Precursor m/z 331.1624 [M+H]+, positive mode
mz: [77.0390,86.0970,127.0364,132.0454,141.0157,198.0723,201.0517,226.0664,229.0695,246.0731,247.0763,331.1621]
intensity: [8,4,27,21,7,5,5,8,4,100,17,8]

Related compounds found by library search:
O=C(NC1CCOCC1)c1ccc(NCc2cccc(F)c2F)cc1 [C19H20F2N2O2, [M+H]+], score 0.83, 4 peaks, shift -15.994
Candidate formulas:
C19H20F2N2O (+2.3 ppm), C9H21F3N8S (-3.3 ppm), C16H24F2N2OS (-7.9 ppm), C10H24ClFN6O3 (-9.5 ppm); 42 CHNOPSFCl formulas within 10 ppm
What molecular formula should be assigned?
C19H20F2N2O
Assign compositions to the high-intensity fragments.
246.0731 C14H10F2NO+, 229.0695 C14H9F2N+, 226.0664 C14H9FNO+, 201.0517 C13H7F2+, 132.0454 C8H6NO+, 127.0364 C7H5F2+, 86.0970 C5H12N+, 77.0390 C6H5+
List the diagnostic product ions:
77.0390 = phenyl
Enter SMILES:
O=C(c1ccccc1NCc1cc(F)cc(F)c1)N1CCCCC1
Instrument:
Bruker timsTOF Pro 2
Collision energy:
stepped 20/40/60 eV
CCS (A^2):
172.6
